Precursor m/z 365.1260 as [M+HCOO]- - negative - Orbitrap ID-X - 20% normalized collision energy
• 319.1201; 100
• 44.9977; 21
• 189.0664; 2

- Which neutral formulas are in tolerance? C12H21ClF4N2O (-0.2 ppm), C18H16N4O2 (+1.5 ppm), C10H17F5N4O2 (+2.0 ppm), C14H25Cl2F3 (-2.3 ppm); 27 CHNOPSFCl formulas within 5 ppm
- Empirical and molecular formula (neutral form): C18H16N4O2
- Fragment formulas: 319.1201 C18H15N4O2-
- Notes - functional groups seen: amide, benzene ring
- Top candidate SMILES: NC(=O)c1cccc(CCNC(=O)c2ccc3nccnc3c2)c1
